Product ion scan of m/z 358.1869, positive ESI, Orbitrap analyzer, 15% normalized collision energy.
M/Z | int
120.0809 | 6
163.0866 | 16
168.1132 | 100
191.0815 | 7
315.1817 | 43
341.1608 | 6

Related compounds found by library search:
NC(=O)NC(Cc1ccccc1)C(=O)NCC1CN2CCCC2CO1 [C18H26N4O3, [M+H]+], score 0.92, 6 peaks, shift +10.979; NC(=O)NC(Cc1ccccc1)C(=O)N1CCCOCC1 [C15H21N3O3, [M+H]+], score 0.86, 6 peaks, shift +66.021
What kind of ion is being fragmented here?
[M+H]+
Formula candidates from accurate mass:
C18H23N5O3 (-1.3 ppm), C13H26F3N5OS (-3.9 ppm), C12H29Cl2N7O (-4.0 ppm); 23 CHNOPSFCl formulas within 5 ppm
Which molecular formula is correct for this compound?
C18H23N5O3
Give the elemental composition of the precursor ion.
C18H24N5O3+
Exercise: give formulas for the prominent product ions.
341.1608 C18H21N4O3+; 315.1817 C17H23N4O2+; 191.0815 C10H11N2O2+; 168.1132 C8H14N3O+; 163.0866 C9H11N2O+
Translate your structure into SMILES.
Cc1noc(C2CCN(C(=O)C(Cc3ccccc3)NC(N)=O)CC2)n1
